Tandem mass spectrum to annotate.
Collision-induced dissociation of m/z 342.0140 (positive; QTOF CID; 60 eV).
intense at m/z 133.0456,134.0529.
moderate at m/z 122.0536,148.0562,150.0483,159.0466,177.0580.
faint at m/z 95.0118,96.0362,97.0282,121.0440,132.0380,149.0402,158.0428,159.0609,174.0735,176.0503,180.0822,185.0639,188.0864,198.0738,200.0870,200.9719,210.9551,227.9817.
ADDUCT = [M+H]+
NEUTRAL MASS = 341.0063
PRECURSOR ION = C14H14BrFNO3+
FRAGMENTS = 177.0580 C10H8FNO+; 148.0562 C9H7FN+; 134.0529 C9H7F+; 133.0456 C9H6F+; 132.0380 C9H5F+; 122.0536 C8H7F+; 96.0362 C6H5F+
FORMULA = C14H13BrFNO3
RDBE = 8
GROUPS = carboxylic acid, amide, benzene ring, aryl fluoride, aryl bromide
SMILES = O=C(O)C1CC1C(=O)N1CCc2c(Br)cc(F)cc2C1
